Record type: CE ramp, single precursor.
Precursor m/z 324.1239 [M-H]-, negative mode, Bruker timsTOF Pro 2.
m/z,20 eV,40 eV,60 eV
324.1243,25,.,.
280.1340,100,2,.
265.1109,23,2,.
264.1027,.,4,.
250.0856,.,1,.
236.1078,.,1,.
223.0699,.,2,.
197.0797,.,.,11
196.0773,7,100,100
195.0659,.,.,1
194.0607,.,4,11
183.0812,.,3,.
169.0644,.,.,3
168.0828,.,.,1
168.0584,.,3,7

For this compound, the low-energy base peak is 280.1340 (C18H18NO2-) and the high-energy base peak is 196.0773 (C13H10NO-).
Question: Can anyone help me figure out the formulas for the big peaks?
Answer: 280.1340 C18H18NO2-; 265.1109 C17H15NO2-; 196.0773 C13H10NO-; 194.0607 C13H8NO-
Question: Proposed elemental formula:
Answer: C19H19NO4
Question: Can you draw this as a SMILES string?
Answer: COc1ccc(-c2ccc(CNC(=O)C3(C(=O)O)CC3)cc2)cc1
